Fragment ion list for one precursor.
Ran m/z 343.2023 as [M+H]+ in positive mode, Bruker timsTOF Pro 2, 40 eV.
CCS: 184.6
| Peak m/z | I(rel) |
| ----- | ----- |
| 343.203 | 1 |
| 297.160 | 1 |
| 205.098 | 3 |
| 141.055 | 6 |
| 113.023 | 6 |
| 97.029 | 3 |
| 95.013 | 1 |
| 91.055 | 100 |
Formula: C20H26N2O3
Smiles: CCOC(=O)C1(C(=O)N2CC3CN(Cc4ccccc4)CC3C2)CC1
